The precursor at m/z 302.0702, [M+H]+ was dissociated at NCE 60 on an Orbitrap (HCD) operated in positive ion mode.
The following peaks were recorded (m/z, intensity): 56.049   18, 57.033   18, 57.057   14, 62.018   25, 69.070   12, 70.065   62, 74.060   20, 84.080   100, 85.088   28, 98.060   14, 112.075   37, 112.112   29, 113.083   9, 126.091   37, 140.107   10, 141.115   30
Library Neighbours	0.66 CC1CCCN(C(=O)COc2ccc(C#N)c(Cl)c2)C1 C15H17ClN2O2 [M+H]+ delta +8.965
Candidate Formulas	C10H9F2N5O4 (+2.2 ppm), C14H17Cl2NO2 (-2.4 ppm), C12H15NO6S (+3.0 ppm); 23 CHNOPSFCl formulas within 5 ppm
Formula	C14H17Cl2NO2
